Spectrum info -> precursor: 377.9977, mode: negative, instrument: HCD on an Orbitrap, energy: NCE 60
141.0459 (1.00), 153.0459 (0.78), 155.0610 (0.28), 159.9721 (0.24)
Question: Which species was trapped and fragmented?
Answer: [M+Cl]-
Question: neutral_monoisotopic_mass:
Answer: 343.0279
Question: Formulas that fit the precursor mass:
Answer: C17H11Cl2N3O (+1.1 ppm), C11H9N3O10 (-1.4 ppm), C11H15ClFNO6S (-2.8 ppm), C13H3F6N5 (-2.8 ppm), C14H7FN5O3P (+3.6 ppm); 57 CHNOPSFCl formulas within 5 ppm
Question: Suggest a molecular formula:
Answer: C17H11Cl2N3O
Question: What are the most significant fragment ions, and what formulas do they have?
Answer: 159.9721 C6H4Cl2N-; 155.0610 C10H7N2-; 153.0459 C10H5N2-; 141.0459 C9H5N2-
Question: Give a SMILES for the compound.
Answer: N#Cc1cn(CC(=O)Nc2cccc(Cl)c2Cl)c2ccccc12
